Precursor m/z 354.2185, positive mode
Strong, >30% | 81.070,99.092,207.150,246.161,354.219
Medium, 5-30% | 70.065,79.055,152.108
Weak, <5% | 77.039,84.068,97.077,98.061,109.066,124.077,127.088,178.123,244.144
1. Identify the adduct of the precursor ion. [M+H]+
2. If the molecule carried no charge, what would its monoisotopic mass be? 353.2103
3. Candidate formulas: C21H27N3O2 (+2.5 ppm), C11H28FN9OS (-2.6 ppm), C18H28F5N (-8.4 ppm), C26H27N (-8.9 ppm); 30 CHNOPSFCl formulas within 10 ppm
4. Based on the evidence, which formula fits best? C21H27N3O2
5. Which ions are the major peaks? 246.161 C14H20N3O+, 207.150 C12H19N2O+, 99.092 C5H11N2+, 81.070 C6H9+, 79.055 C6H7+
6. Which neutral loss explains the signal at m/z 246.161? C7H8O
7. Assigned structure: C1CC=CCC1C(=O)N1CCN(CC(=O)N2CCc3ccccc32)CC1
8. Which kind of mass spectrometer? Bruker timsTOF Pro 2
9. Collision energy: stepped 20/40/60 eV
10. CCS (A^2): 197.9
